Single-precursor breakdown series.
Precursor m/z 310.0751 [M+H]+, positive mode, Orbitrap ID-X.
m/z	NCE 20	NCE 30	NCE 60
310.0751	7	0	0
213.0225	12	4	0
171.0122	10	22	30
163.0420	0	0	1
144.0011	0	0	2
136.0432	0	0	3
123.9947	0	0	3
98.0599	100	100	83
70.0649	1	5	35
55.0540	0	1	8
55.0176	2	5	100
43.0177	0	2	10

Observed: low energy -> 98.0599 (C5H8NO+) base peak; high energy -> 55.0176 (C3H3O+) base peak.
Major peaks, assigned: 213.0225 C9H7ClFN2O+; 171.0122 C7H5ClFN2+; 98.0599 C5H8NO+; 70.0649 C4H8N+; 55.0176 C3H3O+. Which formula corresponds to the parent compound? C14H13ClFN3O2. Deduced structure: O=C1CCCC(Cc2nc(-c3ccc(Cl)cc3F)no2)N1.
